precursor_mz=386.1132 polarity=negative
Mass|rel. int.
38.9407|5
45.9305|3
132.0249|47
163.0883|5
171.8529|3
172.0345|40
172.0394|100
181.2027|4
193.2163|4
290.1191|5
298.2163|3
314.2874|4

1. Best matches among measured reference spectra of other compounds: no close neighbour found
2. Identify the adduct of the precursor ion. [M-H]-
3. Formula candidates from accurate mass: C17H17F4N3O3 (-0.3 ppm), C15H22F4NO4P (-4.6 ppm), C10H20F3N9S2 (-7.9 ppm), C12H23ClF5N3OS (+8.8 ppm); 129 CHNOPSFCl formulas within 10 ppm
4. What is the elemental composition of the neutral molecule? C17H17F4N3O3
5. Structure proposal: Fc1cc(F)cc(C(F)(F)CNC(=O)Nc2cc(C3CCOCC3)on2)c1
6. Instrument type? Bruker timsTOF Pro 2
7. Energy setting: 60 eV
8. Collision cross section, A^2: 198.2
